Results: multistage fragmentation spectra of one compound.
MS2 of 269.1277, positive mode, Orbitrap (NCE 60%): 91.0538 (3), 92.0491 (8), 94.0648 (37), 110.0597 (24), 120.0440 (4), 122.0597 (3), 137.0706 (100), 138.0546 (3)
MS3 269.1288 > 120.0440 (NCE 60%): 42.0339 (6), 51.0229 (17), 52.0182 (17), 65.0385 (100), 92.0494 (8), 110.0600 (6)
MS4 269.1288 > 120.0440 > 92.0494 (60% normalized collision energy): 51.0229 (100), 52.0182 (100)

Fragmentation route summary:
C16H17N2O2+ -(C9H11NO)-> C7H6NO+ -(CO)-> C6H6N+
- Which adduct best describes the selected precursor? [M+H]+
- Provide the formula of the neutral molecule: C16H16N2O2
- Suggested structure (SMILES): c12ccccc1C(NC(=O)c1ccc(C)nc1)C(O)C2
